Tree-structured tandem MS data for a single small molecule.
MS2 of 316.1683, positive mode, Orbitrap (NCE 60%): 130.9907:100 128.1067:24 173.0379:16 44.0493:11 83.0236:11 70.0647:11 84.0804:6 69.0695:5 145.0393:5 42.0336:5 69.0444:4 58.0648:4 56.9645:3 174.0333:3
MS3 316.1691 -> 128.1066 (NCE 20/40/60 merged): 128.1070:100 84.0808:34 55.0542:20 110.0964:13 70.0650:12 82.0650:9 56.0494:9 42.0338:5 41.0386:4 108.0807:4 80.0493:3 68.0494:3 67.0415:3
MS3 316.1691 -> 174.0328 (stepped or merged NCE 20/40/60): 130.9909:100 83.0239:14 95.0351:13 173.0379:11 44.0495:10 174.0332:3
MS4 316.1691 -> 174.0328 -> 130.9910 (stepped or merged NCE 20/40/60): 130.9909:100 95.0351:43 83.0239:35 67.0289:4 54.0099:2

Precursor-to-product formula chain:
C14H26N3O3S+ -(C7H12N2O2S)-> C7H14NO+
C14H26N3O3S+ -(C9H18O)-> C5H8N3O2S+ -(C2H5N)-> C3H3N2O2S+
ADDUCT	[M+H]+
FORMULA	C14H25N3O3S
NAME	2-(propan-2-yl)-4-{[1-(propan-2-yl)-1H-pyrazol-4-yl]sulfonyl}-1,4-oxazepane
SMILES	CC(C)C1CN(S(=O)(=O)c2cnn(C(C)C)c2)CCCO1
